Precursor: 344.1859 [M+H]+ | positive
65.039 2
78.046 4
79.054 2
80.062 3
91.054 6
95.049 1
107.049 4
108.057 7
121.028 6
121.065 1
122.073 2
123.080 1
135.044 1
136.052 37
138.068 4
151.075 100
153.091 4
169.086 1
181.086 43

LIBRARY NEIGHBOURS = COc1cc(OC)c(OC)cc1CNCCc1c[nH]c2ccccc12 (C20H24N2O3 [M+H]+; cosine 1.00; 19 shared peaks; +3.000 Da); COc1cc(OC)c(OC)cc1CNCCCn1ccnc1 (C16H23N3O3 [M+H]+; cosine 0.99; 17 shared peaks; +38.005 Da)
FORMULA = C20H25NO4
GROUPS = methoxy; secondary amine; benzene ring
SMILES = COc1cc(OC)c(OC)cc1CNCC1OCCc2ccccc21
INSTRUMENT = Orbitrap ID-X
COLLISION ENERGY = NCE 60%
